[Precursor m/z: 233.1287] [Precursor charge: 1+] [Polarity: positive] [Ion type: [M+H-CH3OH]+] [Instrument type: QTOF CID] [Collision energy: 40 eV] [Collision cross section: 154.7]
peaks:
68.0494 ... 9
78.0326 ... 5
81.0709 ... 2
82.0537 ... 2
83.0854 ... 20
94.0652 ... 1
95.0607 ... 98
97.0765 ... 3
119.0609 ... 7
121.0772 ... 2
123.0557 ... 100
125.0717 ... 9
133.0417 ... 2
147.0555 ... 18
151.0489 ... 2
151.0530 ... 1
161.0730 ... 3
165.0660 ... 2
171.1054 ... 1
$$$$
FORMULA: C14H20N2O3
NAME: methyl 3-(2-cyclopentylacetamido)-5-methyl-1H-pyrrole-2-carboxylate
SMILES: COC(=O)c1[nH]c(C)cc1NC(=O)CC1CCCC1
